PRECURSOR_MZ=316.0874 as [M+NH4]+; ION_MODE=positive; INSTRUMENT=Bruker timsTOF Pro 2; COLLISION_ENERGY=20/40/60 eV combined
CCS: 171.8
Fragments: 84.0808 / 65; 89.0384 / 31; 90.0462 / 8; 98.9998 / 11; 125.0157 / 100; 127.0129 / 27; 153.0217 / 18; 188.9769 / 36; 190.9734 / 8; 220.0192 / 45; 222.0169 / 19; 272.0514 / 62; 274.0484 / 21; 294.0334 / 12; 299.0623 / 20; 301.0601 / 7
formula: C13H15ClN2O2S
rdbe: 7
smiles: O=S(=O)(c1cc(C)ccc1Cl)N(C)C1(C#N)CCC1
